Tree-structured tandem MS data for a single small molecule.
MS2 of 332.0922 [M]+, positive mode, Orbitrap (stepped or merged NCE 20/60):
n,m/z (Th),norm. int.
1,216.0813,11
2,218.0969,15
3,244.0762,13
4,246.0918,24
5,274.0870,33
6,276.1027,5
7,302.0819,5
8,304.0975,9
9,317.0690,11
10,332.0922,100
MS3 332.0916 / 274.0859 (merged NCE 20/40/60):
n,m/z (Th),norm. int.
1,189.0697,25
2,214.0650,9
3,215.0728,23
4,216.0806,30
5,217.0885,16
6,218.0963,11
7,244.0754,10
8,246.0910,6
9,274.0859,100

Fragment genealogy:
C20H14NO4+, minus C2H2O2 gives C18H12NO2+
Chemical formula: C20H14NO4+
Origin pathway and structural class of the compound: Alkaloids > Tyrosine alkaloids > Isoquinoline alkaloids
Which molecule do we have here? Sanguinarine
2D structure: C[n+]1cc2c3c(ccc2c2ccc4cc5c(cc4c21)OCO5)OCO3
